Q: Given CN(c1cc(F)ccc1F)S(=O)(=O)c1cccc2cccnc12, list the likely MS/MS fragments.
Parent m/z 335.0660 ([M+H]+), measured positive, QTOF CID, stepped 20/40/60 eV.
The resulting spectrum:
# big peaks (>30%)
335.0667 [C16H13F2N2O2S+],143.0549,128.0504,142.0472 [C7H6F2N+],192.0124 [C9H6NO2S+]
# mid-size peaks (5-30%)
101.0399
# small peaks (<5%)
176.0173,95.0302,236.0754,77.0397
Collision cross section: 164.1
